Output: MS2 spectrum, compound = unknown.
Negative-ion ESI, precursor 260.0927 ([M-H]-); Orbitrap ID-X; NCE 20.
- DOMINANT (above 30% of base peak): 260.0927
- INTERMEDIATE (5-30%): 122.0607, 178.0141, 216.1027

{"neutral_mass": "261.1001", "precursor_ion": "C14H14NO4-", "fragments": "216.1027 C13H14NO2-, 178.0141 C8H4NO4-, 122.0607 C7H8NO-", "neutral_losses": "CO2 (carbon dioxide) to 216.1027", "formula": "C14H15NO4", "rdbe": "8", "groups": "carboxylic acid, amide, methoxy, benzene ring", "name": "4-(cyclopent-3-ene-1-amido)-2-methoxybenzoic acid", "smiles": "COc1cc(NC(=O)C2CC=CC2)ccc1C(=O)O"}
